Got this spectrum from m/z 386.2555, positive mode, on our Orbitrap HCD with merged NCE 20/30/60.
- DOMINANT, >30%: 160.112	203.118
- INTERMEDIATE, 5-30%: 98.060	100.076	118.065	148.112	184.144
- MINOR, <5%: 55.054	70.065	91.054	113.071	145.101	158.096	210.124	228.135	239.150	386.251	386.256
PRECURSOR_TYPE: [M+H]+. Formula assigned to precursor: C21H32N5O2+. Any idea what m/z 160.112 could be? C11H14N+. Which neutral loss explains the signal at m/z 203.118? C9H17N3O. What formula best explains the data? C21H31N5O2. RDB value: 9. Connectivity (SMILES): O=C(NCc1ccccc1N1CCCC1)N1CCN(C(=O)N2CCCC2)CC1.
